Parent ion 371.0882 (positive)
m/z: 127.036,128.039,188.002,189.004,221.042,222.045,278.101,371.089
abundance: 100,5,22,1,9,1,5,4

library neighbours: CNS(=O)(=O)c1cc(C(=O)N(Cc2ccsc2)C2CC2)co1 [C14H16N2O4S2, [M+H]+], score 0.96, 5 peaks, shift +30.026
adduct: [M+H]+
candidate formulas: C16H16F2N2O4S (+2.8 ppm), C10H18N4O9S (+4.0 ppm), C14H18F3O6P (+4.4 ppm), C9H8F6N10 (-7.7 ppm), C17H7FN10 (-8.1 ppm); 161 CHNOPSFCl formulas within 10 ppm
formula: C16H16F2N2O4S
fragments: 188.002 C6H6NO4S+; 127.036 C7H5F2+
smiles: CNS(=O)(=O)c1cc(C(=O)N(Cc2ccc(F)cc2F)C2CC2)co1
instrument: Bruker timsTOF Pro 2
collision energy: 20 eV
ccs: 183.8
